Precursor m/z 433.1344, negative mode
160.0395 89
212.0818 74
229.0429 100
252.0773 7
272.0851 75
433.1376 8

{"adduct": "[M-H]-", "candidate_formulas": "C23H22N4O3S (+1.0 ppm), C28H19FN2O2 (-3.2 ppm), C12H24F2N6O7S (+5.0 ppm); 118 CHNOPSFCl formulas within 5 ppm", "formula": "C23H22N4O3S", "smiles": "c1ccc(C(=O)NCC(=O)NCCSc2ccc(C(=O)Nc3ccccc3)cn2)cc1", "name": "N-PHENYL-6-({2-[2-(PHENYLFORMAMIDO)ACETAMIDO]ETHYL}SULFANYL)PYRIDINE-3-CARBOXAMIDE", "instrument": "Orbitrap ID-X", "collision_energy": "NCE 20%"}
